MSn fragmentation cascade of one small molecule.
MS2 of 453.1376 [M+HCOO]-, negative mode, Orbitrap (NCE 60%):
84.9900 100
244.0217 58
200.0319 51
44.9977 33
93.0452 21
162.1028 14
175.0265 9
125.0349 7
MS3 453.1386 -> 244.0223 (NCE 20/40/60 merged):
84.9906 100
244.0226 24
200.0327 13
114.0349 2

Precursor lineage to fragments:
C20H20F3N4O5- -(C10H15N3O2)-> C10H5F3NO3-
- Write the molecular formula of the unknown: C19H19F3N4O3
- 2D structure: O=C(NCC(=O)N1CCN(c2ccccn2)CC1)c1ccc(OC(F)(F)F)cc1
- Best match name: N-{2-OXO-2-[4-(PYRIDIN-2-YL)PIPERAZIN-1-YL]ETHYL}-4-(TRIFLUOROMETHOXY)BENZAMIDE
